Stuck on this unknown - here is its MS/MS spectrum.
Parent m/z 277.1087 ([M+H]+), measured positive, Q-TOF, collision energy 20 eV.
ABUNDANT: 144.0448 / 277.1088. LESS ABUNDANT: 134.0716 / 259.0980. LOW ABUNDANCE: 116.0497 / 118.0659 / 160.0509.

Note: [M+H]+ assumed; M = 277.1087 - 1.0073 = 276.1014 Da.
Only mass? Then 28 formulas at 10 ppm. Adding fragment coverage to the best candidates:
C8H14ClFN8 +0.1 ppm, 93%
C16H12N4O +1.1 ppm, 98%
C13H13FN4O2 -3.0 ppm, 95%
Top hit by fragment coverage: C16H12N4O [+1.1 ppm, RDBE 13]
Diagnostic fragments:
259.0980 C16H11N4+, loss of water (H2O)
160.0509 C8H6N3O+, loss of C8H7N
144.0448 C9H6NO+, loss of C7H7N3
134.0716 C7H8N3+, loss of C9H5NO
Putative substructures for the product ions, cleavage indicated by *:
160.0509 *C(=O)Nc1ccc2c[nH]nc2c1
144.0448 *C(=O)c1cccc2cc[nH]c12
134.0716 *Nc1ccc2c[nH]nc2c1
Note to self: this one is O=C(Nc1ccc2c[nH]nc2c1)c1cccc2cc[nH]c12, C16H12N4O.
